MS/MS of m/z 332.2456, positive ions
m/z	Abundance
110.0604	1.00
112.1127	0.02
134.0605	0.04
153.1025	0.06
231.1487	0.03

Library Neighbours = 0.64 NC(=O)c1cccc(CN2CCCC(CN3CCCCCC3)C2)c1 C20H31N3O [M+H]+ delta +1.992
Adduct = [M+H]+
Formula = C18H29N5O
Fragments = 153.1025 C8H13N2O+; 134.0605 C8H8NO+; 110.0604 C6H8NO+
Smiles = Cc1nc(CN(C)CC2CCCN(C)C2c2cnn(C)c2)oc1C
Instrument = Bruker timsTOF Pro 2
Collision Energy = 40 eV
Ccs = 179.2
